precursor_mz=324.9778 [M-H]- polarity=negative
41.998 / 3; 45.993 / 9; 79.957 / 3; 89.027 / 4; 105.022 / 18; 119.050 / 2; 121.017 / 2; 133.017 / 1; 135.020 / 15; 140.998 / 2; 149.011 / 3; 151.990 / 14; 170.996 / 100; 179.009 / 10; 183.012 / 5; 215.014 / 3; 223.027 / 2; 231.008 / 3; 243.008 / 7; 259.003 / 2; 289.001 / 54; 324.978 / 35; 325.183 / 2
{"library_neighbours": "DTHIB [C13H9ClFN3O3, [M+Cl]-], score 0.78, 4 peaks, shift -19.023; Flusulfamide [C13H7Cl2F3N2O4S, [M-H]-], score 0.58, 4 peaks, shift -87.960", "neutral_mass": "325.9861", "candidate_formulas": "C11H3F5O6 (+0.3 ppm), C10H8ClFO9 (+3.0 ppm), C13H8Cl2N2O4 (-3.2 ppm); 48 CHNOPSFCl formulas within 5 ppm", "formula": "C13H8Cl2N2O4", "diagnostic_ions": "41.998 = cyanate", "class": "Anilides", "smiles": "O=C(Nc1ccc([N+](=O)[O-])cc1Cl)c1cc(Cl)ccc1O", "name": "niclosamide", "instrument": "Orbitrap ID-X, MSn scans merged into one pseudo-MS2", "collision_energy": "stepped or merged NCE 20/30/40/45/60"}
